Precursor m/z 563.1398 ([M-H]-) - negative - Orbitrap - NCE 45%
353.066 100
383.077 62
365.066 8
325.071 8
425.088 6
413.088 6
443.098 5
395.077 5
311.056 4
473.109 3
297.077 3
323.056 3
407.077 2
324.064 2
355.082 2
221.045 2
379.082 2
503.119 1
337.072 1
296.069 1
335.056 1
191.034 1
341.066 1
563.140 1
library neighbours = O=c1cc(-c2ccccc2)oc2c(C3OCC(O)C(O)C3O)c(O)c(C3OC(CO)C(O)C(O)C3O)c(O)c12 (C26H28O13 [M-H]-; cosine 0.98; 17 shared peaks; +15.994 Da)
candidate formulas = C26H28O14 (-1.5 ppm), C33H25ClF4O2 (-1.5 ppm), C32H17FN8O2 (+2.2 ppm), C17H35F2O14PS (+3.1 ppm), C31H21FN4O6 (+4.5 ppm); 378 CHNOPSFCl formulas within 5 ppm
formula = C26H28O14
fragments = 383.077 C20H15O8-; 365.066 C20H13O7-; 353.066 C19H13O7-
class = Flavonoid glycosides
np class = Shikimates and Phenylpropanoids / Flavonoids
name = Vicenin-1
smiles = C1(CO)OC(c2c(O)c(C3OCC(O)C(O)C3O)c(O)c3c(=O)cc(-c4ccc(O)cc4)oc23)C(O)C(O)C1O
reported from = Passiflora incarnata, Vicia faba, Vitex polygama, Trigonella foenum-graecum and 36 more
